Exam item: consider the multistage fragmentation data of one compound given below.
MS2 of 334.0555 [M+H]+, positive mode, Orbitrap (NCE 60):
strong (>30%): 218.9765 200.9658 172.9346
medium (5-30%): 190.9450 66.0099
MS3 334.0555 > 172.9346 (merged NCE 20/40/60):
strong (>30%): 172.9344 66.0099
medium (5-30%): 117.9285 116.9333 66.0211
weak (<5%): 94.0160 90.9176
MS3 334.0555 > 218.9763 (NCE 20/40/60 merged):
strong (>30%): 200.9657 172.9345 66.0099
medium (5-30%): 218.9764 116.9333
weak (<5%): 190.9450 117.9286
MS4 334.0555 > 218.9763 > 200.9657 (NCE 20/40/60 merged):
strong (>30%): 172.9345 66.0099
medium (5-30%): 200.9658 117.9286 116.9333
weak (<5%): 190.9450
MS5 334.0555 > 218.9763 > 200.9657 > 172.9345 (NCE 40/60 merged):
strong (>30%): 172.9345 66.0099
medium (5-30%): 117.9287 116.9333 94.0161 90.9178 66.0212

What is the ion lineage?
C15H17BrN3O+ -(C11H15N)-> C4H2BrN2O+
1. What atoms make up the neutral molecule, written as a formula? C15H16BrN3O
2. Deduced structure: CCn1cc(Br)c(C(=O)Nc2ccc3c(c2)CCC3)n1
